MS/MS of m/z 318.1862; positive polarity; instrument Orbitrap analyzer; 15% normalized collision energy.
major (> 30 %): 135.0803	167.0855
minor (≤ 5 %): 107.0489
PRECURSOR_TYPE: [M+H]+
Neutral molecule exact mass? 317.1780
State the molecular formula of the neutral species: C22H23NO
Structurally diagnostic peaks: 107.0489 = hydroxybenzyl
Structure, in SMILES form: c1cc(OCC)ccc1CNC(c1ccccc1)c1ccccc1
Which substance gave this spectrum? N-benzhydryl-N-(4-ethoxybenzyl)amine
